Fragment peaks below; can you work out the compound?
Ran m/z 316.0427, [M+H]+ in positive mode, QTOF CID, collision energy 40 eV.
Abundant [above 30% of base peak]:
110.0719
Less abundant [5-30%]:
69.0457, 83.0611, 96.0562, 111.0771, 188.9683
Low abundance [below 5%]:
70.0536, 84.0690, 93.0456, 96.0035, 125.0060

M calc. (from [M+H]+): 316.0427 - 1.0073 = 315.0354 Da
Formula: C11H13N3O4S2, +2.1 ppm, RDBE 7 (one of 72 candidates at 10 ppm).
Peak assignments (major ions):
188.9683 C6H5O3S2+, loss of C5H9N3O
110.0719 C5H8N3+, loss of C6H6O4S2
96.0562 C4H6N3+, loss of C7H8O4S2
93.0456 C5H5N2+, loss of C6H9NO4S2
83.0611 C4H7N2+, loss of C7H7NO4S2
69.0457 C3H5N2+, loss of C8H9NO4S2
What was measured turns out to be Cc1sc(C(=O)O)cc1S(=O)(=O)N(C)c1cnn(C)c1, i.e. C11H13N3O4S2.
